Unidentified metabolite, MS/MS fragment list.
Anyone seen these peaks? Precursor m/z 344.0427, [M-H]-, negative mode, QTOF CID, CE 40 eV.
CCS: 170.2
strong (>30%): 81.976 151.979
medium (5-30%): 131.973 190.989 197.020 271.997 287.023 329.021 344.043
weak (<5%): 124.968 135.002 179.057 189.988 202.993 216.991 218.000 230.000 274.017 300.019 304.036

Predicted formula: C12H10F3N5O2S
In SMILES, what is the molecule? Cn1c(=O)c2c(ncn2Cc2nc(C(F)(F)F)cs2)n(C)c1=O
